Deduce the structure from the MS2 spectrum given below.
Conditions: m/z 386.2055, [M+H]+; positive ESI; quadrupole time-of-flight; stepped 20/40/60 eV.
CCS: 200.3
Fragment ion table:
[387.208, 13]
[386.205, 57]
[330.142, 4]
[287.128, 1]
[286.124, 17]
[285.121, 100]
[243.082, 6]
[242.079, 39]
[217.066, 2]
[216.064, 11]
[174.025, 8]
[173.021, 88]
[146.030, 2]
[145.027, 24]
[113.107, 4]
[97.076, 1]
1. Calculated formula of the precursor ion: C19H27F3N3O2+
2. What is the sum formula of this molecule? C19H26F3N3O2
3. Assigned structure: CC(C(=O)NC(C)(C)C)N1CCN(C(=O)c2cccc(C(F)(F)F)c2)CC1
